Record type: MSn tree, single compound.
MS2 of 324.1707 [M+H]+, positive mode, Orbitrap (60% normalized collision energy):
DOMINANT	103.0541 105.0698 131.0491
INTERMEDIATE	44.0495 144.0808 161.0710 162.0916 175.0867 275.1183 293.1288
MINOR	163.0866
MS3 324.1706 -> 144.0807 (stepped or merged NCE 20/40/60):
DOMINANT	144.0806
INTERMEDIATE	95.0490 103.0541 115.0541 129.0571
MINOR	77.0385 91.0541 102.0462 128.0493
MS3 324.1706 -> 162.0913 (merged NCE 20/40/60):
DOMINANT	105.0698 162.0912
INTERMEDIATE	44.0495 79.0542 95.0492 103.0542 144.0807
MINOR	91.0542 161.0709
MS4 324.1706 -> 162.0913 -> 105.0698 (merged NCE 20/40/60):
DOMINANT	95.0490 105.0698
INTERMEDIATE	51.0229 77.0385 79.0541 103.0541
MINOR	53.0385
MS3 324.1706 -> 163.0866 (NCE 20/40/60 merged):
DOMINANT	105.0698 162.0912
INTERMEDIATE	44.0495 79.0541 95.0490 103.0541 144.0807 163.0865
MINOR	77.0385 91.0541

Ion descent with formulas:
C19H22N3O2+ -(C9H12N2O2)-> C10H10N+
C19H22N3O2+ -(C9H10N2O)-> C10H12NO+ -(C2H3NO)-> C8H9+
C19H22N3O2+ -(C10H11NO)-> C9H11N2O+
formula: C19H21N3O2
smiles: CNCCc1ccccc1C(=O)Nc1ccc2c(c1)CCC(=O)N2
